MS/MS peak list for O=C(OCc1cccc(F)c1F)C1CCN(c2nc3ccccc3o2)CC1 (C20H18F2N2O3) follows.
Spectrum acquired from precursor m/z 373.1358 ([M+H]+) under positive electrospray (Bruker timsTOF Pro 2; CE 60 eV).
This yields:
strong (>30%): 127.0359 [C7H5F2+]
medium (5-30%): 101.0200 133.0527 134.0480 146.0604 [C9H8NO+] 147.0559 173.0716 201.1029
Ion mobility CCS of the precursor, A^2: 181.6
